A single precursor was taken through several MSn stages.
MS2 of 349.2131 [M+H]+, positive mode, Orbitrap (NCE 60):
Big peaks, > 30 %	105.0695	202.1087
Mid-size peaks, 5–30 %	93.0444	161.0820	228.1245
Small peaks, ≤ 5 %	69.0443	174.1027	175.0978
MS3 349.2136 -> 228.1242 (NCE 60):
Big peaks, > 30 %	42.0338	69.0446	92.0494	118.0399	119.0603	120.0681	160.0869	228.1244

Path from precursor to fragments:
C20H25N6+ -(C8H11N)-> C12H14N5+
{"formula": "C20H24N6", "smiles": "n1c(N2CCN(CCc3ccccc3)CC2)cc(-n2cccn2)nc1C"}
